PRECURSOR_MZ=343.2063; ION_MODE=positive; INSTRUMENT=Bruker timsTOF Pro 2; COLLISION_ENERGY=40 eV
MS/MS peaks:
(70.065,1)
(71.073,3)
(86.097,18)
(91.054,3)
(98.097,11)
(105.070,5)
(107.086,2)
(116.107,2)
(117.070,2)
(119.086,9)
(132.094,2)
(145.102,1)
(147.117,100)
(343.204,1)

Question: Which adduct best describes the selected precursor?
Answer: [M+H]+
Question: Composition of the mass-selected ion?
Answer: C17H31N2O3S+
Question: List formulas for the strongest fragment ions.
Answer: 147.117 C11H15+; 98.097 C6H12N+; 86.097 C5H12N+
Question: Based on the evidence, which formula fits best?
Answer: C17H30N2O3S
Question: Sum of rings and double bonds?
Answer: 4
Question: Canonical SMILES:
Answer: Cc1c(C)c(C)c(S(=O)(=O)NCC(C)(O)CN(C)C)c(C)c1C
